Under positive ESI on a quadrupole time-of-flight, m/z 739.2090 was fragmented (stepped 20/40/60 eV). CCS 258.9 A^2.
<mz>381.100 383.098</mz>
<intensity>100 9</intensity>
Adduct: [2M+Na]+
Formula: C16H20ClFN2O4
Precursor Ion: C32H40Cl2F2N4NaO8+
